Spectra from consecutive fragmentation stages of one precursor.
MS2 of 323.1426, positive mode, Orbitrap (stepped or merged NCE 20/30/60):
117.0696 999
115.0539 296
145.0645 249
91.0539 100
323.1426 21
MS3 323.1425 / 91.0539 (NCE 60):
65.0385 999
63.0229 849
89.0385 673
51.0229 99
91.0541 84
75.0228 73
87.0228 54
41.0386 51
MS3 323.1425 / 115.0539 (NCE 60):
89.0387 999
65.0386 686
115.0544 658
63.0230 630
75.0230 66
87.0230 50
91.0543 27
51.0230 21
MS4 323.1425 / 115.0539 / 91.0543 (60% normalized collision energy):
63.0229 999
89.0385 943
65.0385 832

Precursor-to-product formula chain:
C16H23N2O3S+, minus C9H16N2O3S gives C7H7+
C16H23N2O3S+, minus C7H16N2O3S gives C9H7+, minus C2 gives C7H7+
1. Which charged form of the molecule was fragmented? [M+H]+
2. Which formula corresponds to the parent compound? C16H22N2O3S
3. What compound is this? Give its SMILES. CCS(=O)(=O)N1CCN(C(=O)C2(c3ccccc3)CC2)CC1
